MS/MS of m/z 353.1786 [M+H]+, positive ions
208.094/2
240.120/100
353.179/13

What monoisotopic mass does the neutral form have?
352.1711
Molecular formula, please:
C17H22F2N4O2
What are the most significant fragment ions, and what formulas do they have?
240.120 C13H16F2NO+
Structure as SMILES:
CCn1c(C2CC(OC)CN2CCc2ccc(F)c(F)c2)n[nH]c1=O
MS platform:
Bruker timsTOF Pro 2
Collision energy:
20 eV
Collision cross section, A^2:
178.8
